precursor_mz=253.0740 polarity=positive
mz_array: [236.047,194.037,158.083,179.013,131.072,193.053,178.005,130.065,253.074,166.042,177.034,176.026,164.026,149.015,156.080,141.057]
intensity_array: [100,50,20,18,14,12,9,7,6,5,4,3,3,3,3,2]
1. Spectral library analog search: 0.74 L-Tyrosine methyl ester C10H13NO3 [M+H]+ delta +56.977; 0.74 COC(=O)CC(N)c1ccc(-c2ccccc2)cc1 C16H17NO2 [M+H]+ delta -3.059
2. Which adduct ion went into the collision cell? [M+H]+
3. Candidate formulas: C9H16O6S (-0.1 ppm), C5H12F4N4OS (-0.3 ppm), C12H13ClN2O2 (+0.7 ppm), C7H10F2N4O4 (-1.1 ppm), C11H13N2O3P (+1.4 ppm); 10 CHNOPSFCl formulas within 5 ppm
4. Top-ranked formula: C12H13ClN2O2
5. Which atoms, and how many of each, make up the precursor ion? C12H14ClN2O2+
6. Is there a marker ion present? 130.065 = indolylmethyl (quinolinium)
7. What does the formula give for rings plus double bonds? 7
8. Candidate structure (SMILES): COC(=O)C(N)Cc1c[nH]c2c(Cl)cccc12
9. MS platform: Orbitrap ID-X
10. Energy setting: stepped or merged NCE 15/20/60
